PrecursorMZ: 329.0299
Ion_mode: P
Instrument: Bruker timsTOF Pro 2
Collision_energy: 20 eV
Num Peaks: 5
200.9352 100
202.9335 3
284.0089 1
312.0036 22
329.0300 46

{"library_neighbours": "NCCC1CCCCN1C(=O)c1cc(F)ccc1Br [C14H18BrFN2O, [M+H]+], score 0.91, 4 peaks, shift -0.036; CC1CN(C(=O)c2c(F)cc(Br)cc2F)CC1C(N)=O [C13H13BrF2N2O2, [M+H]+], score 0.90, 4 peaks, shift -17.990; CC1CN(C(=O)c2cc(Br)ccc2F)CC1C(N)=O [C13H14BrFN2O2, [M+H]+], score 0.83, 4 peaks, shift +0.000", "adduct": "[M+H]+", "formula": "C13H14BrFN2O2", "neutral_losses": "H3N (ammonia) to 312.0036", "smiles": "C1C(C(N)=O)C(C)CN1C(=O)c1ccc(F)cc1Br"}
